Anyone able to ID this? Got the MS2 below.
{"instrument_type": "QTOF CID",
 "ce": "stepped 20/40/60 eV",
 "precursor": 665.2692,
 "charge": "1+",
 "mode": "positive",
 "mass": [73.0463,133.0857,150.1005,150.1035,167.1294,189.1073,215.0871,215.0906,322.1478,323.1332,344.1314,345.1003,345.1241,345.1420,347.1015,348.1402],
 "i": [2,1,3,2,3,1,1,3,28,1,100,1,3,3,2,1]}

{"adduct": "[2M+Na]+", "neutral_mass": "321.1401", "precursor_ion": "C30H34F4N10NaO2+", "formula": "C15H17F2N5O", "rdbe": "9", "groups": "urea; benzene ring; aryl fluoride", "smiles": "CCc1nc2n(n1)CCCC2NC(=O)Nc1cccc(F)c1F"}
